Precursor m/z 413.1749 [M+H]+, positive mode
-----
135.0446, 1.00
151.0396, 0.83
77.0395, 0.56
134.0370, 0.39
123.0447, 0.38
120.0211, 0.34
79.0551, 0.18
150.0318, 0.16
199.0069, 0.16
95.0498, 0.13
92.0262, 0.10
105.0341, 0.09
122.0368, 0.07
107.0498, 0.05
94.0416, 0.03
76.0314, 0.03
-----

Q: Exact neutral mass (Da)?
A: 412.1668
Q: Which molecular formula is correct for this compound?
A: C19H28N2O6S
Q: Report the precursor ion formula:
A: C19H29N2O6S+
Q: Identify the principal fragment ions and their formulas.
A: 199.0069 C8H7O4S+; 135.0446 C8H7O2+; 134.0370 C8H6O2+; 123.0447 C7H7O2+; 95.0498 C6H7O+; 92.0262 C6H4O+; 79.0551 C6H7+; 77.0395 C6H5+
Q: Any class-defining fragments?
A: 135.0446 = methylenedioxybenzyl or methoxybenzoyl, 105.0341 = benzoyl, 77.0395 = phenyl
Q: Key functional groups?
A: amide; methoxy; sulfonamide; benzene ring; morpholine
Q: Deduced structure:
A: CCC1CN(C(=O)c2cc(S(=O)(=O)N3CCOCC3)ccc2OC)CCCO1
Q: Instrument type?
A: Bruker timsTOF Pro 2
Q: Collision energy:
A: 60 eV
Q: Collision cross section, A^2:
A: 198.4
